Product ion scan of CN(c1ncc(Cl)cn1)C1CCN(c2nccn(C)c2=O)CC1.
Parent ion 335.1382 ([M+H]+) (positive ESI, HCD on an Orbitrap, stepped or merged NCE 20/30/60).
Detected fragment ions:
30-100%: 192.1131 [C10H14N3O+],138.0661 [C6H8N3O+] | 5-30%: 335.1384 [C15H20ClN6O+],164.0821 [C8H10N3O+],111.0553 [C5H7N2O+] | 0-5%: 175.0868 [C10H11N2O+],126.0663 [C5H8N3O+],83.0604 [C4H7N2+],67.0542 [C5H7+],55.0543 [C4H7+]
